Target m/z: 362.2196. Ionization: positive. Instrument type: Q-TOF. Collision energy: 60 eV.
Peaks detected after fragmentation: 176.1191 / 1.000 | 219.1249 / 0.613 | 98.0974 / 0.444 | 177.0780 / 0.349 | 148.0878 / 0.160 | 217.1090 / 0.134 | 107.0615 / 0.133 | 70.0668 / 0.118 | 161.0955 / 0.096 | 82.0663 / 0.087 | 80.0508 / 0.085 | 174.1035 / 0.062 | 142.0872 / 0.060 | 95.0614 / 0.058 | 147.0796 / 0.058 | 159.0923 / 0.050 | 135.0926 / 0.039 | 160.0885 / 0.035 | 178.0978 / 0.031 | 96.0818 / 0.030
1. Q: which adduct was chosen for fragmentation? [M+H]+
2. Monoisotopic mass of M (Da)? 361.2114
3. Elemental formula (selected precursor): C18H28N5O3+
4. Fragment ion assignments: 219.1249 C11H15N4O+, 177.0780 C8H9N4O+, 176.1191 C10H14N3+, 148.0878 C8H10N3+, 98.0974 C6H12N+
5. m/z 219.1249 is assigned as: C11H15N4O+
6. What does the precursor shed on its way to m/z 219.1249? C7H13NO2
7. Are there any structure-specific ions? 70.0668 = pyrrolinium (proline/pyrrolidine immonium)
8. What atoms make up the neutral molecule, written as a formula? C18H27N5O3
9. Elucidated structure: Cc1cc(CNC(=O)N2CCCC(C)(C(=O)O)C2)nc(N2CCCC2)n1
